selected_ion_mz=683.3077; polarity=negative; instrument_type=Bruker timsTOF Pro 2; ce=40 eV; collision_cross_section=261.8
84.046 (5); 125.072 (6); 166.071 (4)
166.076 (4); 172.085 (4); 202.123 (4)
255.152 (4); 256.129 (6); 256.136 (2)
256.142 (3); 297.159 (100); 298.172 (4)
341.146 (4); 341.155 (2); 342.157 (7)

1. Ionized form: [2M-H]-
2. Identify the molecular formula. C19H22N2O4
3. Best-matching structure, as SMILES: Cc1noc(C)c1N(C)C(=O)CC1(C(=O)O)CCCc2ccccc21
